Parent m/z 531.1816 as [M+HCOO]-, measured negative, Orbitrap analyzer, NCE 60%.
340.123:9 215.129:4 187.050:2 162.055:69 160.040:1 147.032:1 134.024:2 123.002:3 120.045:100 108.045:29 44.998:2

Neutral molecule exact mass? 486.1838
Composition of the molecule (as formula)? C26H26N6O2S
Based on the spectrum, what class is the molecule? Piperazines
Suggested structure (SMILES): c1cc(N2CCN(C)CC2)ccc1Nc1nc(Oc2cccc(NC(=O)C=C)c2)c2sccc2n1
Common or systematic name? Olmutinib
